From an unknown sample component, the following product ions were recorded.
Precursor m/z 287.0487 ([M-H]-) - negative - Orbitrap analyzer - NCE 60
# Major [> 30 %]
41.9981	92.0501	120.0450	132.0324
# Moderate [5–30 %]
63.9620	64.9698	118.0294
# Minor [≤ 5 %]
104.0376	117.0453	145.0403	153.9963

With [M-H]- as the ion type, we get M = 287.0487 + 1.0073 = 288.0560.
Mass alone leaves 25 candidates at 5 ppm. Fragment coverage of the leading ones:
C8H13N6O2PS +0.5 ppm, 100%
C11H10F2N2O5 +0.7 ppm, 84%
C14H12N2O3S -3.1 ppm, 100%
C6H14ClFN6O2S -4.1 ppm, 99%
Equal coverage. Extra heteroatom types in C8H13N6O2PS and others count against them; C14H12N2O3S stands (-3.1 ppm, RDBE 10).
Main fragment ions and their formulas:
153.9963 C6H4NO2S-, loss of C8H7NO
132.0324 C7H4N2O-, loss of C7H7O2S
120.0450 C7H6NO-, loss of C7H5NO2S
118.0294 C7H4NO-, loss of C7H7NO2S
92.0501 C6H6N-, loss of C8H5NO3S
64.9698 HO2S-, loss of C14H10N2O
63.9620 O2S-, loss of C14H11N2O
41.9981 CNO-, loss of C13H11NO2S; cyanate
So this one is 2-benzyl-2H-1,2,4-benzothiadiazin-3(4H)-one 1,1-dioxide, C14H12N2O3S, with SMILES O=C1Nc2ccccc2S(=O)(=O)N1Cc1ccccc1.
